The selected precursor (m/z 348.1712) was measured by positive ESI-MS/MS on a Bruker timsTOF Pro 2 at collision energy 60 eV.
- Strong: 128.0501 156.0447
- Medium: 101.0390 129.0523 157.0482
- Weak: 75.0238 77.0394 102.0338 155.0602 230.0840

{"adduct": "[M+H]+", "formula": "C21H21N3O2", "groups": "amide, benzene ring, pyridine", "smiles": "c12ncccc1cccc2C(=O)Nc1ccc(C(=O)N(CC)CC)cc1"}
